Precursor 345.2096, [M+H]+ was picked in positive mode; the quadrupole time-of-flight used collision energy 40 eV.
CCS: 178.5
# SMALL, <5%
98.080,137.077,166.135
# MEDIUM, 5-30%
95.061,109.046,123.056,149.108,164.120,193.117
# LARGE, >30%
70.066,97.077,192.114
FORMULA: C19H25FN4O
SMILES: CC(Cc1ccccc1F)NC(=O)N1CCCC1Cc1ccnn1C
